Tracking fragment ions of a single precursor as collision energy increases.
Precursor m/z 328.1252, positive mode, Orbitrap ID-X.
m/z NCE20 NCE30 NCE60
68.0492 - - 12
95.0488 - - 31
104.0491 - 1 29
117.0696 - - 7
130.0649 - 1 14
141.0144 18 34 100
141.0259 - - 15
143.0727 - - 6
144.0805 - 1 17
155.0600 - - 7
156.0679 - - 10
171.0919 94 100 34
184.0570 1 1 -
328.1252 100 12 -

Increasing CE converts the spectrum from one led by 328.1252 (C18H16F2N3O+) to one led by 141.0144 (C7H3F2O+).
ADDUCT: [M+H]+
FRAGMENTS: 171.0919 C11H11N2+, 141.0144 C7H3F2O+
FORMULA: C18H15F2N3O
SMILES: O=C(NCCc1cnn(-c2ccccc2)c1)c1cccc(F)c1F
